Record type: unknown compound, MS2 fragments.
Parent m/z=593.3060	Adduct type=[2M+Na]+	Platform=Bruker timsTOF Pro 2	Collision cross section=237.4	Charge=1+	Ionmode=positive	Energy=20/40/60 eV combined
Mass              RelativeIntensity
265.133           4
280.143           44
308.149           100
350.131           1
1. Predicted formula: C15H19N5O
2. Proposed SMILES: Cc1ccccc1C1CCCN1C(=O)CCc1nn[nH]n1
